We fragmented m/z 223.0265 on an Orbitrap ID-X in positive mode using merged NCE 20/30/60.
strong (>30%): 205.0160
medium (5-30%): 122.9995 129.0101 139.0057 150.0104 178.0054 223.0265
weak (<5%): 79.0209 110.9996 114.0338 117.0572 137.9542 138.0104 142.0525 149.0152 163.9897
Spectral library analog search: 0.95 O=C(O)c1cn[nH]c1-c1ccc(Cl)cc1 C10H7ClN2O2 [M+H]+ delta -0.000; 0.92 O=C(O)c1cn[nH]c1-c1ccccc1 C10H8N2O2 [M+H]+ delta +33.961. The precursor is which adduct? [M+H]+. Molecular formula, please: C10H7ClN2O2. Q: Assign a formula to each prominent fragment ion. 205.0160 C10H6ClN2O+. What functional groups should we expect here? carboxylic acid; benzene ring; pyrazole; aryl chloride. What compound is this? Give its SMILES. O=C(O)c1cn[nH]c1-c1cccc(Cl)c1.
